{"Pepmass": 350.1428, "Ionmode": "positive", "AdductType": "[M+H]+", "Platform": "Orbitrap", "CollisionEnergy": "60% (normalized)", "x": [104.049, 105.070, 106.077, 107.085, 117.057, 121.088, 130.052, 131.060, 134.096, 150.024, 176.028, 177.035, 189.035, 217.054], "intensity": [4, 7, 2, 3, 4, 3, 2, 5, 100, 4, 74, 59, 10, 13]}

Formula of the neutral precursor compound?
C19H19N5S
Canonical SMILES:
Cc1ccc(NCc2nnc(SCC#N)n2-c2ccccc2)c(C)c1
